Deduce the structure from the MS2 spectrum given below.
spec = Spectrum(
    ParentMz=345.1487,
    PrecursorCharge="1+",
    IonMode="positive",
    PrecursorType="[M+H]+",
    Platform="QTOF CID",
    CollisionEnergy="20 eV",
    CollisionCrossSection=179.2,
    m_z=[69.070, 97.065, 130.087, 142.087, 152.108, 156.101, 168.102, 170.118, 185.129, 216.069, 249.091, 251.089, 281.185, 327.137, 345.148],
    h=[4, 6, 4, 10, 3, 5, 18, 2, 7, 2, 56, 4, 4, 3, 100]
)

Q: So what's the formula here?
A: C15H24N2O5S
Q: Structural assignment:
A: O=C(O)C1CCCN(S(=O)(=O)C2CN(C(=O)C3CCCC3)C2)C1
